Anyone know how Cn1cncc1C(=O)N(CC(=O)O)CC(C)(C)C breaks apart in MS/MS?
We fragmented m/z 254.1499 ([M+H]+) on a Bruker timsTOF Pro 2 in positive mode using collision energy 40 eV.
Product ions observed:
Product m/z	Relative %
138.067	100
83.061	17
82.053	14
109.040	11
127.051	10
184.072	7
96.069	6
254.151	5
110.072	4
95.061	4
81.046	4
